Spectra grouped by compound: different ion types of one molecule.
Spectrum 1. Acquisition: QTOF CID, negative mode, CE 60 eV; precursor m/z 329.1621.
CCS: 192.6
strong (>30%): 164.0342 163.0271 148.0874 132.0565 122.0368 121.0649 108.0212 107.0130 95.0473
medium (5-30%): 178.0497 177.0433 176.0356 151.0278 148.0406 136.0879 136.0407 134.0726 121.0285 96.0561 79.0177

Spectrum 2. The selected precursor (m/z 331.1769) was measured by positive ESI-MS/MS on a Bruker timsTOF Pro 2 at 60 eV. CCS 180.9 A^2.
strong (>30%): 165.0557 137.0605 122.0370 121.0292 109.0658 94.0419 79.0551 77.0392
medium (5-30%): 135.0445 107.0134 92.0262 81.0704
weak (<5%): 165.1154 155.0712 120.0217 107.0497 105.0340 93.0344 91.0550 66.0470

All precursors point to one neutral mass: 330.1694 from 329.1621 as [M-H]-; 330.1696 from 331.1769 as [M+H]+.
formula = C17H22N4O3
fragments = from the [M-H]- precursor, 164.0342 C8H6NO3-; 148.0874 C8H10N3-; 132.0565 C7H6N3-; 122.0368 C5H4N3O-; 121.0649 C8H9O-
smiles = COc1ccc(C(=O)N2CCCCC2c2n[nH]c(C)n2)cc1OC
